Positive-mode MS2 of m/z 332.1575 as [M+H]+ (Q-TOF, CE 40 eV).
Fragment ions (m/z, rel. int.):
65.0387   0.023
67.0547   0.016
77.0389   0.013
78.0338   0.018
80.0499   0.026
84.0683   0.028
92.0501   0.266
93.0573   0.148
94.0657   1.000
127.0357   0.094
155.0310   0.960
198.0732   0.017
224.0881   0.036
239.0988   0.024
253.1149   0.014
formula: C18H19F2N3O
groups: amide; tertiary amine; benzene ring; pyridine; piperazine; aryl fluoride
smiles: Cc1cc(F)c(C(=O)N2CCN(Cc3cccnc3)CC2)cc1F
